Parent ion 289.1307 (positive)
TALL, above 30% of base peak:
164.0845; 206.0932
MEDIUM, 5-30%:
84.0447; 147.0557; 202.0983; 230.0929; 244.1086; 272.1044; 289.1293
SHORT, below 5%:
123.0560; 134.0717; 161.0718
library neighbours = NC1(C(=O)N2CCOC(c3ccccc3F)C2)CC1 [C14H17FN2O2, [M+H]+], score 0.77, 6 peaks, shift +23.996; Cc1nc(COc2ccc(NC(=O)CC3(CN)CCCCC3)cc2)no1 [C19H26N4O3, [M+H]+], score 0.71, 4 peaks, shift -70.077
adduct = [M+H]+
formula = C14H16N4O3
smiles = Cc1nc(COc2ccc(NC(=O)C3(N)CC3)cc2)no1
instrument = Bruker timsTOF Pro 2
collision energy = 20 eV
ccs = 174.1
